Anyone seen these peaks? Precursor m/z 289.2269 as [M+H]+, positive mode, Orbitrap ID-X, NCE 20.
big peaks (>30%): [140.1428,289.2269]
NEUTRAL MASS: 288.2202
CANDIDATE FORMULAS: C18H28N2O (-1.9 ppm), C11H25FN8 (+3.5 ppm)
FORMULA: C18H28N2O
FRAGMENTS: 140.1428 C9H18N+
NAME: Levobupivacaine
SMILES: CCCCN1CCCCC1C(=O)Nc1c(C)cccc1C
